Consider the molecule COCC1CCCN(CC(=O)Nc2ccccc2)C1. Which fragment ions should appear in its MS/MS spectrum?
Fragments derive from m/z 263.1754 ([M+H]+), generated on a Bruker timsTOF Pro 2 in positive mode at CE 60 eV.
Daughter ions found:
strong (>30%): 110.097 [C7H12N+] 106.065 [C7H8N+] 94.065 [C6H8N+] 77.039 [C6H5+] 82.066 [C5H8N+] 95.073 [C6H9N+]
medium (5-30%): 79.054 [C6H7+] 108.081 [C7H10N+] 96.081 [C6H10N+] 84.081 [C5H10N+] 80.050 [C5H6N+] 81.070 [C6H9+]
Collision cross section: 164.2
